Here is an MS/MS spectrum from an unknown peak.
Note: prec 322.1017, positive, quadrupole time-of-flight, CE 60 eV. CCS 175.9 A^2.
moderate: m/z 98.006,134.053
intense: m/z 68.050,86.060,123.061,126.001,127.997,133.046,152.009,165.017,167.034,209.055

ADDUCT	[M+H]+
FORMULA	C15H16FN3O2S
SMILES	Cc1sc(NC(=O)C2CC(O)CN2)nc1-c1ccc(F)cc1
